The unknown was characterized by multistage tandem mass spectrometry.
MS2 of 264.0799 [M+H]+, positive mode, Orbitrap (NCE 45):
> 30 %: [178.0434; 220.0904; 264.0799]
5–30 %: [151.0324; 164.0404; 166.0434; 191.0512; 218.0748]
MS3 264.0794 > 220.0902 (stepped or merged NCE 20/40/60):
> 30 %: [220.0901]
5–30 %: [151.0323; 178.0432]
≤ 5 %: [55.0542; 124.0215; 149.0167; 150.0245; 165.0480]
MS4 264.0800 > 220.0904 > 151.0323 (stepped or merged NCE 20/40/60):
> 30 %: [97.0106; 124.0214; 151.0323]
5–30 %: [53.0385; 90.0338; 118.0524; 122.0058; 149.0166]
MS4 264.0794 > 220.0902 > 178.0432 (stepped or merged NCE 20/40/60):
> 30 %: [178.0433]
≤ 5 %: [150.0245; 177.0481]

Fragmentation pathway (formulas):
C12H14N3O2S+ -(CO2)-> C11H14N3S+ -(C4H7N)-> C7H7N2S+
C12H14N3O2S+ -(CO2)-> C11H14N3S+ -(C3H6)-> C8H8N3S+
{"formula": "C12H13N3O2S", "smiles": "Cc1cc2c(N3CCCC3C(=O)O)ncnc2s1"}
